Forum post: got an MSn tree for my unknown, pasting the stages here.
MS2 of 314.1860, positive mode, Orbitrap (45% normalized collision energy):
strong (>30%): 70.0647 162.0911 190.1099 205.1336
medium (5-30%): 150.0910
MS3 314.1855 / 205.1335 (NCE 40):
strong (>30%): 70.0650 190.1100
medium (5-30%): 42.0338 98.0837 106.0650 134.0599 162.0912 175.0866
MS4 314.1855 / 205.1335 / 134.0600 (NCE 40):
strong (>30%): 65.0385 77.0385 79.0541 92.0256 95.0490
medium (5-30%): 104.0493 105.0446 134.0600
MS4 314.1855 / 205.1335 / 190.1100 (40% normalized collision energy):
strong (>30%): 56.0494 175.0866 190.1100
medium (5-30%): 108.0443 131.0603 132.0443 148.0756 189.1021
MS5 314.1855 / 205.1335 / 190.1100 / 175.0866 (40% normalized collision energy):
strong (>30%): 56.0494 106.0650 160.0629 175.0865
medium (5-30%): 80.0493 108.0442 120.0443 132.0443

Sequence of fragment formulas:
C18H24N3O2+, minus C6H7NO gives C12H17N2O+, minus C4H9N gives C8H8NO+
C18H24N3O2+, minus C6H7NO gives C12H17N2O+, minus CH3 gives C11H14N2O+, minus CH3 gives C10H11N2O+
- Adduct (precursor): [M+H]+
- Assigned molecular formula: C18H23N3O2
- Report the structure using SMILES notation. COc1ccccc1N1CCN(Cc2cc(C3CC3)on2)CC1
